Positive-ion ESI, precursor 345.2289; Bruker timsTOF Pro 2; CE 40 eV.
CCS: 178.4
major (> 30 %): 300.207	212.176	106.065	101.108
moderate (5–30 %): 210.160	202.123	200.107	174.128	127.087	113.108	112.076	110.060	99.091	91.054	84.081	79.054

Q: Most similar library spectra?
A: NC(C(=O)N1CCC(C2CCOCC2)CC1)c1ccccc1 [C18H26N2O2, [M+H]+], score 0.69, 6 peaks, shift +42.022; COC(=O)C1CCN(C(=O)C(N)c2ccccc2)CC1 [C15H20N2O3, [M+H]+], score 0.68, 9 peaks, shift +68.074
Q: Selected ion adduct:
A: [M+H]+
Q: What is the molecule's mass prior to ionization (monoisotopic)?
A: 344.2212
Q: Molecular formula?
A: C19H28N4O2
Q: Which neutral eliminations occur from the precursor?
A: CH3NO (formamide (or NH3 + CO)) to 300.207
Q: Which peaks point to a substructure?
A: 84.081 = tetrahydropyridinium (piperidine type)
Q: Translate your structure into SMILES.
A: CN1CCN(C(=O)C2CCCN(C(=O)C(N)c3ccccc3)C2)CC1
